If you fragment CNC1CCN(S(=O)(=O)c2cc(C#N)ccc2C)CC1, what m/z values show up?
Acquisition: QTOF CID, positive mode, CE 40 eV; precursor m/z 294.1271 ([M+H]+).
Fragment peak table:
Strong [above 30% of base peak] | 116.050
Medium [5-30%] | 89.039, 144.057, 180.012
Weak [below 5%] | 82.066, 83.074, 209.039, 263.086
Collision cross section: 171.0
